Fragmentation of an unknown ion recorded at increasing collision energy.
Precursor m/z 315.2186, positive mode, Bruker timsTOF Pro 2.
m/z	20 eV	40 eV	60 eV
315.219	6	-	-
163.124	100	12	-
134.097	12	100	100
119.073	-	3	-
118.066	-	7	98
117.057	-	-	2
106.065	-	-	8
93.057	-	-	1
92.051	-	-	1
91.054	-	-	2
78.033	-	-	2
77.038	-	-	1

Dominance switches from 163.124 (C10H15N2+) to 134.097 (C9H12N+) across the collision energy range.
In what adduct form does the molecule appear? [M+H]+
Peak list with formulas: 163.124 C10H15N2+, 134.097 C9H12N+, 118.066 C8H8N+
Top-ranked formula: C18H26N4O
In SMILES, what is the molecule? CCc1cccnc1C(C)NCC1CCOC1c1cnn(C)c1
